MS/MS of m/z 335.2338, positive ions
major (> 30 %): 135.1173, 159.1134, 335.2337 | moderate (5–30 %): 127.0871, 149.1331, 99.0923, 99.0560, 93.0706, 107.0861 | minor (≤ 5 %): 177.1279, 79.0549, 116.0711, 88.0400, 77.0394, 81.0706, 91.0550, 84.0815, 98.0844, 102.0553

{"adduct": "[M+H]+", "neutral_mass": "334.2256", "formula": "C19H30N2O3", "smiles": "COC(=O)N1CCCN(C(=O)CC23CC4CC(CC(C4)C2)C3)CC1", "name": "methyl 4-[2-(adamantan-1-yl)acetyl]-1,4-diazepane-1-carboxylate", "instrument": "Bruker timsTOF Pro 2", "collision_energy": "20/40/60 eV combined", "ccs": "180.5"}
